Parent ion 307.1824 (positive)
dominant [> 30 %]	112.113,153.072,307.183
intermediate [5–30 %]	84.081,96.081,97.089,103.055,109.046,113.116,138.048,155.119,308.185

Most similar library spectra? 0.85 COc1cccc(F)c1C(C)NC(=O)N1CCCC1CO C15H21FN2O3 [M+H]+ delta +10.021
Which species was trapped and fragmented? [M+H-H2O]+
Formula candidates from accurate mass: C17H25FN2O3 (+2.4 ppm), C15H27F3N2S (+3.0 ppm), C17H28ClF3 (+7.8 ppm); 27 CHNOPSFCl formulas within 10 ppm
Based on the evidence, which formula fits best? C17H25FN2O3
Which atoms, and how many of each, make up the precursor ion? C17H24FN2O2+
Molecular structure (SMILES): COc1cc(C(C)NC(=O)N2CCCC2C(C)(C)O)ccc1F
Name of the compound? N-[1-(4-fluoro-3-methoxyphenyl)ethyl]-2-(2-hydroxypropan-2-yl)pyrrolidine-1-carboxamide
Which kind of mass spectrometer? Bruker timsTOF Pro 2
Energy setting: stepped 20/40/60 eV
Collision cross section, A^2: 173.3
